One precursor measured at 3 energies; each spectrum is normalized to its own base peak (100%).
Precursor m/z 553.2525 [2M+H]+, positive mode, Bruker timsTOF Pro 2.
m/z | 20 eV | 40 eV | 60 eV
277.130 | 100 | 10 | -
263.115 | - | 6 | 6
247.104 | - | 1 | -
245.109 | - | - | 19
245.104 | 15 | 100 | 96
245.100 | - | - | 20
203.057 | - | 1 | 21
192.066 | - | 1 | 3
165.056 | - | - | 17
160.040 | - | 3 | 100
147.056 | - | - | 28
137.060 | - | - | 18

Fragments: 277.130 C13H17N4O3+; 245.104 C12H13N4O2+; 203.057 C9H7N4O2+; 165.056 C9H9O3+; 137.060 C8H9O2+
Formula: C13H16N4O3
Smiles: CCCn1nnnc1COc1cccc(C(=O)OC)c1
Name: methyl 3-[(1-propyl-1H-1,2,3,4-tetrazol-5-yl)methoxy]benzoate
